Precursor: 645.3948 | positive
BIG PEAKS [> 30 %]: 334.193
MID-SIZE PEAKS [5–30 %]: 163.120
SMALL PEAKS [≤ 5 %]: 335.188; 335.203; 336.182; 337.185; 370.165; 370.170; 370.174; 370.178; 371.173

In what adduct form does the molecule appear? [2M+Na]+. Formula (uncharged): C16H29N3OS. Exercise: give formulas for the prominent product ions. 334.193 C16H29N3NaOS+; 163.120 C8H16N2Na+. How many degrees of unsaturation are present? 4. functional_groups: tertiary amine; urea; thioether; pyrrolidine. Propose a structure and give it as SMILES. CCSC1CCC(NC(=O)N2CCC(N3CCCC3)C2)C1. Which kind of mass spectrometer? Bruker timsTOF Pro 2. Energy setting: stepped 20/40/60 eV. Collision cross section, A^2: 262.6.
